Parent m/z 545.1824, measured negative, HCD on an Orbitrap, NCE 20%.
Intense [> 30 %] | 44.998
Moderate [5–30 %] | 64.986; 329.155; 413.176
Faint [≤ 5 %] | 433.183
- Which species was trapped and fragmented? [M+HCOO]-
- Write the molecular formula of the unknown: C25H31F3O5S
- Superclass/class: Steroids and steroid derivatives / Steroid esters
- Molecular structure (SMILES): CCC(=O)OC1(C(=O)SCF)C(C)CC2C3CC(F)C4=CC(=O)C=CC4(C)C3(F)C(O)CC21C
- Any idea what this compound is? Fluticasone propionate
